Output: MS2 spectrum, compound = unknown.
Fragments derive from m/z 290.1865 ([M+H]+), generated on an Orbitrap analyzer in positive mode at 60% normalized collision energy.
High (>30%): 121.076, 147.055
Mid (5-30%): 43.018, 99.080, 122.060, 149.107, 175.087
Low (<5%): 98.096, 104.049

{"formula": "C16H23N3O2", "smiles": "CC1OCCC1(C)NC(=O)Nc1ccc(C2CCC2)cn1"}
